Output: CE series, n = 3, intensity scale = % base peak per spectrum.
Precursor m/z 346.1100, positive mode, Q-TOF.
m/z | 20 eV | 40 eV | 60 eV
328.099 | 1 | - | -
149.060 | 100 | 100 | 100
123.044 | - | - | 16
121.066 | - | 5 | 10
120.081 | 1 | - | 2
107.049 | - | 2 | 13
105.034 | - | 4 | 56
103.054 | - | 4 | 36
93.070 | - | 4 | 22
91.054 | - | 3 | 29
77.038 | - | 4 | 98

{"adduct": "[M+H]+", "formula": "C18H19NO4S", "smiles": "Cc1ccc(NC(=O)CS(=O)Cc2cccc3c2OCCO3)cc1", "name": "2-[(2,3-dihydro-1,4-benzodioxin-5-yl)methanesulfinyl]-N-(4-methylphenyl)acetamide"}
